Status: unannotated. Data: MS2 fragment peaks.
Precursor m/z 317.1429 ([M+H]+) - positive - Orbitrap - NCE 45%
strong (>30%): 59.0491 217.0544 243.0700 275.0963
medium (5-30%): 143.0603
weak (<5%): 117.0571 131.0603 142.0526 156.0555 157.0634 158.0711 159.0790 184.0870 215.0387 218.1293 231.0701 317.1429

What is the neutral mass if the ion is [M+H]+? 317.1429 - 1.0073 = 316.1356 Da.
formula_candidates=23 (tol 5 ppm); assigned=C16H20N4OS; error=-0.5 ppm; rdbe=9
Subformula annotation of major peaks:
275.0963 C13H15N4OS+, loss of propene (C3H6)
243.0700 C12H11N4S+, loss of C4H10O
231.0701 C11H11N4S+, loss of C5H10O
217.0544 C10H9N4S+, loss of C6H12O
59.0491 C3H7O+, loss of C13H14N4S
Substructure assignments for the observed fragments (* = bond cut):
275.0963 *Sc1nnc(-c2c[nH]c3ccccc23)n1CCOC
231.0701 *Cn1c(S*)nnc1-c1c[nH]c2ccccc12
217.0544 *Sc1nnc(-c2c[nH]c3ccccc23)n1*
59.0491 *CCOC
These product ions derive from c1[nH]c2ccccc2c1-c1nnc(SC(C)C)n1CCOC, molecular formula C16H20N4OS.
